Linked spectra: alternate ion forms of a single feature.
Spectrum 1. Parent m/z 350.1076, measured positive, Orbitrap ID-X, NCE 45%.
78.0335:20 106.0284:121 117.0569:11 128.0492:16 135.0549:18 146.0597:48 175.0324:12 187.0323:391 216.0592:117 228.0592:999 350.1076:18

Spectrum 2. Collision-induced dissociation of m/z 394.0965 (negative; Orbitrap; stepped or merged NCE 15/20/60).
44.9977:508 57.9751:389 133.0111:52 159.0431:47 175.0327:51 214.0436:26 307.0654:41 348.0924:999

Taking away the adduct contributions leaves 349.1003 from 350.1076 as [M+H]+; 349.0983 from 394.0965 as [M+HCOO]-.
- Chemical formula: C18H15N5OS
- Product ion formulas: from the [M+HCOO]- precursor, 348.0924 C18H14N5OS-
- SMILES: Cc1nn2c(CNC(=O)c3cccnc3)c(-c3ccccc3)nc2s1
- Proper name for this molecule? N-({2-METHYL-6-PHENYLIMIDAZO[2,1-B][1,3,4]THIADIAZOL-5-YL}METHYL)PYRIDINE-3-CARBOXAMIDE
